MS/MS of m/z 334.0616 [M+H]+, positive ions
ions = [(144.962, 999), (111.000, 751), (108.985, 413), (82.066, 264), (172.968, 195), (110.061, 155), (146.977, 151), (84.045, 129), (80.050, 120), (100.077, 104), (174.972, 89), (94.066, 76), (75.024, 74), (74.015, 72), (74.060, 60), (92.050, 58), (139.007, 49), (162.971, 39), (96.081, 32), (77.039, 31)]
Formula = C14H17Cl2NO4
Fragments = 144.962 C6H3Cl2+; 111.000 C6H4Cl+; 110.061 C6H8NO+; 108.985 C6H2Cl+; 82.066 C5H8N+
Smiles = COC1CC(CO)N(C(=O)COc2cc(Cl)ccc2Cl)C1
Instrument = Bruker timsTOF Pro 2
Collision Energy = 60 eV
Ccs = 173.7
